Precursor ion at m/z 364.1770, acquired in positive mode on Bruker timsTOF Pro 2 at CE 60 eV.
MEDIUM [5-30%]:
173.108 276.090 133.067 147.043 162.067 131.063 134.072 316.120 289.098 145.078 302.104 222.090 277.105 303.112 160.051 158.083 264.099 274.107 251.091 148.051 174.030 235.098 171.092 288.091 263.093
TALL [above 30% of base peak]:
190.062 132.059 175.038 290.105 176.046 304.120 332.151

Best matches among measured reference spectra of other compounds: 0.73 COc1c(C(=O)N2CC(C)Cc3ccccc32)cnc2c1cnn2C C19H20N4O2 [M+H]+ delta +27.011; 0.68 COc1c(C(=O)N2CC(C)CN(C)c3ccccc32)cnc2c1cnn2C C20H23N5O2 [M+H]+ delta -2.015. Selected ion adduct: [M+H]+. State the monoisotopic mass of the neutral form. 363.1695. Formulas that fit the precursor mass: C20H21N5O2 (+0.5 ppm), C9H24ClF2N9O2 (-3.4 ppm), C11H28F2N5O2PS (+7.7 ppm); 54 CHNOPSFCl formulas within 10 ppm. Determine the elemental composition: C20H21N5O2. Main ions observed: 290.105 C16H12N5O+; 190.062 C9H8N3O2+; 176.046 C8H6N3O2+; 175.038 C8H5N3O2+; 132.059 C9H8O+. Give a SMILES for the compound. COc1c(C(=O)N2CCN(C3CC3)c3ccccc32)cnc2c1cnn2C.
